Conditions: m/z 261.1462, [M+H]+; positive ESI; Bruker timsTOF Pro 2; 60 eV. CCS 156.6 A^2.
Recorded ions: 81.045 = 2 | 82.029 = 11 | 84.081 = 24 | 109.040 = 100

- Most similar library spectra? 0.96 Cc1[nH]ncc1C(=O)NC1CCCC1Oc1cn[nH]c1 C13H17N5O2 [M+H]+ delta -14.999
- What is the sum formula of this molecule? C12H16N6O
- Main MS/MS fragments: 109.040 C5H5N2O+, 84.081 C5H10N+, 82.029 C4H4NO+
- Diagnostic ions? 84.081 = tetrahydropyridinium (piperidine type)
- Annotated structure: Cc1[nH]ncc1C(=O)N1CCCC(n2ccnn2)C1
- Identified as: 1-(5-methyl-1H-pyrazole-4-carbonyl)-3-(1H-1,2,3-triazol-1-yl)piperidine
